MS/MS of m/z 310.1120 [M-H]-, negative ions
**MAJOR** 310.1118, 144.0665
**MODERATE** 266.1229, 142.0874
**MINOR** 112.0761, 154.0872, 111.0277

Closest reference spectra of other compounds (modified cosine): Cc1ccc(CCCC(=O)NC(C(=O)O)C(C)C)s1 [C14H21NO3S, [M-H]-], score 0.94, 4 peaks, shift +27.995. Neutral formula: C15H21NO4S. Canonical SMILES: Cc1ccc(CCCC(=O)NC2(C(=O)O)CCOCC2)s1. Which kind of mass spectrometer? Bruker timsTOF Pro 2. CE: stepped 20/40/60 eV. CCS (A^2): 180.0.
